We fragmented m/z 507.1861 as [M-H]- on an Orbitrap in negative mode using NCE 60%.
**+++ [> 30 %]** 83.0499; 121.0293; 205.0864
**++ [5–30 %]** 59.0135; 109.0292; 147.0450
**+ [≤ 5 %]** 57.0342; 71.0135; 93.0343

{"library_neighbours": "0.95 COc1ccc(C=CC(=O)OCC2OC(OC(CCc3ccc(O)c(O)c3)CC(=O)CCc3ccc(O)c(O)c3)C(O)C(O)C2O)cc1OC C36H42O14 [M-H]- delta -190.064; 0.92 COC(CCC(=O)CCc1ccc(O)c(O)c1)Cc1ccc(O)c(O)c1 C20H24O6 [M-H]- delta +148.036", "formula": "C25H32O11", "diagnostic_ions": "59.0135 = acetate or sugar cross-ring ion", "groups": "ketone, phenol, alcohol, glycoside, benzene ring", "smiles": "c1(O)ccc(CCC(=O)CC(CCc2ccc(O)c(O)c2)OC2OC(CO)C(O)C(O)C2O)cc1O", "name": "Hirsutanonol5-O-glucoside", "main_genus": "Alnus"}
